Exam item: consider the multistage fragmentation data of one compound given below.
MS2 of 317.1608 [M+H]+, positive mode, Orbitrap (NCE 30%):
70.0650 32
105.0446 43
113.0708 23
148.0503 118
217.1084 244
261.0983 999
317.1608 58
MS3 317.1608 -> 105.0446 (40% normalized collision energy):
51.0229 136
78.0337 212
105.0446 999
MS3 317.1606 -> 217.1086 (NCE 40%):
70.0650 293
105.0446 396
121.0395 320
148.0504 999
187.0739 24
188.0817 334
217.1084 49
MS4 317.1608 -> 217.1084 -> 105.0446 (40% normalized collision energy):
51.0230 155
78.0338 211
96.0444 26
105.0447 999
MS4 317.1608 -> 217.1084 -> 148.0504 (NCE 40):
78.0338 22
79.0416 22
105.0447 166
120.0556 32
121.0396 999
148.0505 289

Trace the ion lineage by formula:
C16H21N4O3+ -(C10H16N2O3)-> C6H5N2+
C16H21N4O3+ -(C5H8O2)-> C11H13N4O+ -(C5H8N2O)-> C6H5N2+
C16H21N4O3+ -(C5H8O2)-> C11H13N4O+ -(C4H7N)-> C7H6N3O+
Formula: C16H20N4O3. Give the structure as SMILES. CC(C)(C)OC(=O)N1CCCC1c1nc(-c2ccncc2)no1.
